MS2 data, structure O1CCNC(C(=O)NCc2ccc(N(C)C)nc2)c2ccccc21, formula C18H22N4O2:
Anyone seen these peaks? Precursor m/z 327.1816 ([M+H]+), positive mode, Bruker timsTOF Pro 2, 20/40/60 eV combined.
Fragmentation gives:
85.0285	111 (C4H5O2+)
94.0644	404 (C6H8N+)
106.0647	887 (C7H8N+)
121.0749	607 (C7H9N2+)
136.0853	1000 (C7H10N3+)
153.0641	96
161.0318	114
228.1375	64
327.1820	537 (C18H23N4O2+)
